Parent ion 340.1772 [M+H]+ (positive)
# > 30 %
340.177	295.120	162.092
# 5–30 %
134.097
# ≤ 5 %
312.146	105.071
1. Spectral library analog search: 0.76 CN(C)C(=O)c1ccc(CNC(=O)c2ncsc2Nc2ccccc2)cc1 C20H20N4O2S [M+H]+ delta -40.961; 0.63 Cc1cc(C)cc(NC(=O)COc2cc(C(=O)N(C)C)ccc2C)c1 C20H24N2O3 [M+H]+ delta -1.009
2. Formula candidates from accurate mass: C18H21N5O2 (+1.2 ppm), C13H22ClN9 (+3.7 ppm), C12H26ClN5O4 (+7.6 ppm), C16H20F3N5 (+8.4 ppm); 33 CHNOPSFCl formulas within 10 ppm
3. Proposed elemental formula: C18H21N5O2
4. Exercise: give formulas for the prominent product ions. 295.120 C16H15N4O2+; 162.092 C10H12NO+; 134.097 C9H12N+
5. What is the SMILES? CCN(Cc1ccc(C(=O)N(C)C)cc1)c1ncnc2onc(C)c12
6. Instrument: Bruker timsTOF Pro 2
7. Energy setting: 20 eV
8. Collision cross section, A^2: 189.1
